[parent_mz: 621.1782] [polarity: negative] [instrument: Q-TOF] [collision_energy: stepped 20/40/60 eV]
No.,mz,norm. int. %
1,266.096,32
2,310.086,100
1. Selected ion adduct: [2M-H]-
2. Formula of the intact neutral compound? C15H18ClNO4
3. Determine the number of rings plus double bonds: 7
4. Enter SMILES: CC1CCC(CCC(=O)Nc2ccc(Cl)c(C(=O)O)c2)O1
